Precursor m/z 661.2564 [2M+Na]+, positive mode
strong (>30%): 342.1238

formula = C16H18FN3O3
instrument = Bruker timsTOF Pro 2
collision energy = stepped 20/40/60 eV
ccs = 269.2
